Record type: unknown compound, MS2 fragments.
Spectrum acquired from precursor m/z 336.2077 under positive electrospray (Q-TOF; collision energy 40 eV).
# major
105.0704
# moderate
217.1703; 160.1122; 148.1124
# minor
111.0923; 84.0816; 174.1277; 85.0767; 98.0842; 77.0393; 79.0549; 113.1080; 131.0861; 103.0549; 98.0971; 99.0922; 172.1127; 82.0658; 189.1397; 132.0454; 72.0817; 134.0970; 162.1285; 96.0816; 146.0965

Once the [M+H]+ adduct is accounted for, M = 336.2077 - 1.0073 = 335.2004 Da.
19 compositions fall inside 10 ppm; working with C21H25N3O (+2.0 ppm; RDBE 11).
Interpretation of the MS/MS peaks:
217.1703 C14H21N2+, loss of C7H5NO
174.1277 C12H16N+, loss of C9H10N2O
160.1122 C11H14N+, loss of C10H12N2O
148.1124 C10H14N+, loss of C11H12N2O
111.0923 C6H11N2+, loss of C15H15NO
105.0704 C8H9+, loss of C13H17N3O
84.0816 C5H10N+, loss of C16H16N2O
Fragments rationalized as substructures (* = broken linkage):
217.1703 *CN1CCCN(Cc2ccccc2C)CC1
105.0704 *Cc1ccccc1C
Verdict: Cc1ccccc1CN1CCCN(Cc2nc3ccccc3o2)CC1 (formula C21H25N3O).
